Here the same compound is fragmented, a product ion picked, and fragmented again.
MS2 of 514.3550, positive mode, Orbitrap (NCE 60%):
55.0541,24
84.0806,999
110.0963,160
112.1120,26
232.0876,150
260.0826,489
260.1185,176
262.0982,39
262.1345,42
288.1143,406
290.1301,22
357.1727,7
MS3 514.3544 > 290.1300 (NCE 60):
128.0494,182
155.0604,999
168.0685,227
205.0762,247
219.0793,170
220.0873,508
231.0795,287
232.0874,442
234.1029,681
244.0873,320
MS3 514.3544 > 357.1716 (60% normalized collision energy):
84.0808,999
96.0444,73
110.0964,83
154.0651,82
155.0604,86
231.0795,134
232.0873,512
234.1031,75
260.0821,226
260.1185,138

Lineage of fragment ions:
C32H44N5O+ -(C14H28N2)-> C18H16N3O+
C32H44N5O+ -(C10H23N)-> C22H21N4O+
1. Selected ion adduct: [M+H]+
2. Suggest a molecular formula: C32H43N5O
3. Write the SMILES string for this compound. C(CN(CCC(C)C)C(=O)c1ccc2nc(-c3ccc(C#N)cc3)c(CCCN3CCCC3)n2c1)C(C)C
